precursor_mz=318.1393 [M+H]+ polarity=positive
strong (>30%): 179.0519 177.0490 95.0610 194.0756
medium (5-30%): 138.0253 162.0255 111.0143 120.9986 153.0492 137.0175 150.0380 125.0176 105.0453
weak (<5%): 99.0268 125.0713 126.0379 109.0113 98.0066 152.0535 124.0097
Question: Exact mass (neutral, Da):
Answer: 317.1310
Question: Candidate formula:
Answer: C15H19N5OS
Question: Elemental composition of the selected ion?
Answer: C15H20N5OS+
Question: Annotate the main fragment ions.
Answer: 194.0756 C9H12N3S+, 177.0490 C9H9N2S+, 162.0255 C8H6N2S+, 125.0713 C6H9N2O+, 105.0453 C6H5N2+, 95.0610 C5H7N2+
Question: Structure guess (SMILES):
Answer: OCC(Nc1nc(C)nc2sc(CC)cc12)c1ccnn1C
Question: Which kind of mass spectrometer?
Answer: Bruker timsTOF Pro 2
Question: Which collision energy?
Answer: 60 eV
Question: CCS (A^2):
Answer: 177.6
